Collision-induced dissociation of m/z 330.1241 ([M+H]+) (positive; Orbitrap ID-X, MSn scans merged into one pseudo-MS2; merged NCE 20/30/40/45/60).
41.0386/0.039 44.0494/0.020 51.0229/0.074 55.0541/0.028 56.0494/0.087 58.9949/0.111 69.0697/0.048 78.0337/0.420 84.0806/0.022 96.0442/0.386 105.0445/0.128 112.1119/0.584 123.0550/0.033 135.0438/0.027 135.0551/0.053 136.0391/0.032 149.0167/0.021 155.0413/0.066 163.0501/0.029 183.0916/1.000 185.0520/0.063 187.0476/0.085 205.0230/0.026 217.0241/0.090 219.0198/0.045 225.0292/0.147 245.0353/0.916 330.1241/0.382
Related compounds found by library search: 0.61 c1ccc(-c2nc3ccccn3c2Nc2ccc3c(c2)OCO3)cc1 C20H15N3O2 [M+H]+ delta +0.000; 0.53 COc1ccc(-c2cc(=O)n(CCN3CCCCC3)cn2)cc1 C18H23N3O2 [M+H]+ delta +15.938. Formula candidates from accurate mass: C9H20FN5O5S (-0.3 ppm), C15H18F3N3S (-1.6 ppm), C8H18F2N7O3P (-2.6 ppm), C12H25ClNO5P (+2.8 ppm), C18H20NO3P (-3.8 ppm); 30 CHNOPSFCl formulas within 5 ppm. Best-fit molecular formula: C15H18F3N3S. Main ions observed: 245.0353 C10H8F3N2S+; 225.0292 C10H7F2N2S+; 187.0476 C8H6F3N2+; 112.1119 C7H14N+; 69.0697 C5H9+; 58.9949 C2H3S+; 56.0494 C3H6N+; 51.0229 C4H3+. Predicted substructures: tertiary amine; nitrile; thioether; pyridine; piperidine; trifluoromethyl. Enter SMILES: c1(C)cc(C(F)(F)F)nc(SCCN2CCCCC2)c1C#N.
